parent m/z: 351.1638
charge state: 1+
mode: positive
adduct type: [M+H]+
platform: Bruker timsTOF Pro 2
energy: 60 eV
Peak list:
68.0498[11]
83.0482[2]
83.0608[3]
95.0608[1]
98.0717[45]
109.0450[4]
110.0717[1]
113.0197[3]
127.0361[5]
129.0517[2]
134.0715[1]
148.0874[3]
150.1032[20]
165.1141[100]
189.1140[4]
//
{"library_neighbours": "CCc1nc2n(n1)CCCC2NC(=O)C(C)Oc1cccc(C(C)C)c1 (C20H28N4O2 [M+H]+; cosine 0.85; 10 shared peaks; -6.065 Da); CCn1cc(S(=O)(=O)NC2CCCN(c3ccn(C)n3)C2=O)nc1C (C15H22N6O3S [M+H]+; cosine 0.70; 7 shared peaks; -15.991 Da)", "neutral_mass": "350.1554", "formula": "C17H20F2N4O2", "precursor_ion": "C17H21F2N4O2+", "smiles": "CCc1nc2n(n1)CCCC2NC(=O)C(C)Oc1ccc(F)c(F)c1", "name": "2-(3,4-difluorophenoxy)-N-{2-ethyl-5H,6H,7H,8H-[1,2,4]triazolo[1,5-a]pyridin-8-yl}propanamide"}
